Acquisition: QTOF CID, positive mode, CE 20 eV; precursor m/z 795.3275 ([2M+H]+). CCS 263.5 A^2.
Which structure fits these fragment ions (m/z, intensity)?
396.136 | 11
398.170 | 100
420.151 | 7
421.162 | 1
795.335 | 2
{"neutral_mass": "397.1613", "formula": "C19H22F3N3O3"}
